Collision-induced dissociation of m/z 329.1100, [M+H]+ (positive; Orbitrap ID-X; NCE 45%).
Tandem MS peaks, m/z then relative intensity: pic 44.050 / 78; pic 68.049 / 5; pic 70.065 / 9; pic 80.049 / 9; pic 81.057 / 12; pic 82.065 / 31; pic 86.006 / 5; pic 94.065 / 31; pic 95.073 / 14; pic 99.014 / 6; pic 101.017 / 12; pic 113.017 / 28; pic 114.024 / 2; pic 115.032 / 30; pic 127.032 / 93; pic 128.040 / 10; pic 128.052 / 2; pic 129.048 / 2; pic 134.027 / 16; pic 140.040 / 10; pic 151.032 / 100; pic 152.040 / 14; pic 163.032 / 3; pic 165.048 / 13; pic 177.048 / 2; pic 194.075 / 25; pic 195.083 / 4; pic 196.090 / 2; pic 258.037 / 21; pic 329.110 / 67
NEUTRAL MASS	328.1028
PRECURSOR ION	C13H21N4O2S2+
FRAGMENTS	151.032 C7H7N2S+, 127.032 C5H7N2S+, 44.050 C2H6N+
FORMULA	C13H20N4O2S2
RDBE	6
GROUPS	aniline nitrogen; sulfonamide; pyrrolidine; thiazole
SMILES	O=S(=O)(N1CCCC1)N1CC2CN(c3nccs3)CC2C1
